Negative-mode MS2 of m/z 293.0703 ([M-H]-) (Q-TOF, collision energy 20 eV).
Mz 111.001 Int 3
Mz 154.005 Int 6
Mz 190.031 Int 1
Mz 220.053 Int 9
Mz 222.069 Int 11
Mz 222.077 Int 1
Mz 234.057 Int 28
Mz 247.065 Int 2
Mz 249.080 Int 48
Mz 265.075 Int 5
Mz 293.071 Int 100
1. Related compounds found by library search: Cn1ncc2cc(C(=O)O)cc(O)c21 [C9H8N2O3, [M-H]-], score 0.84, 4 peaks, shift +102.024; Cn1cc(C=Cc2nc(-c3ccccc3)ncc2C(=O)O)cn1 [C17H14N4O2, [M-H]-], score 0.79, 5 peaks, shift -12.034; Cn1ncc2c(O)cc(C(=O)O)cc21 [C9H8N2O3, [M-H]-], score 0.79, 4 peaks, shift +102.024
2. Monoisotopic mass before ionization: 294.0771
3. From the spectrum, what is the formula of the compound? C14H15ClN2O3
4. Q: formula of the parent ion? C14H14ClN2O3-
5. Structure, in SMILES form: CC(C(=O)O)N(C)Cc1coc(-c2cccc(Cl)c2)n1
